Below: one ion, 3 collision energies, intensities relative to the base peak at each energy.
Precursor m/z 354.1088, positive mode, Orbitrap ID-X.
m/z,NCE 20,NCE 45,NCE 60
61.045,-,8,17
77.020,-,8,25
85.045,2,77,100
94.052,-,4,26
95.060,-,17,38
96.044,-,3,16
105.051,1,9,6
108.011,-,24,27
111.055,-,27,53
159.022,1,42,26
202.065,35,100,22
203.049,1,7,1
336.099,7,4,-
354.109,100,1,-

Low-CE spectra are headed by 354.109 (C13H19F3N3O3S+); high-CE spectra are headed by 85.045 (C5H6F+).
What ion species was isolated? [M+H]+
So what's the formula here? C13H18F3N3O3S
SMILES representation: CCC(CC(F)(F)F)C(=O)Nc1ccc(S(=O)(=O)N(C)C)cn1
